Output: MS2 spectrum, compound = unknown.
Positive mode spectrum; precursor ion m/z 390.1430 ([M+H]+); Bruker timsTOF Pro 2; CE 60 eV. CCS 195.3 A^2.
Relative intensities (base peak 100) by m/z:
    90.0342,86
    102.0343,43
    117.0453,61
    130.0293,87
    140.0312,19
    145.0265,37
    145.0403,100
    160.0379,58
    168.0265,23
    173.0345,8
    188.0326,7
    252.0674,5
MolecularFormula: C20H18F3N3O2. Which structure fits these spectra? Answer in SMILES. CCCCn1nc(C(=O)Nc2cccc(C(F)(F)F)c2)c2ccccc2c1=O.
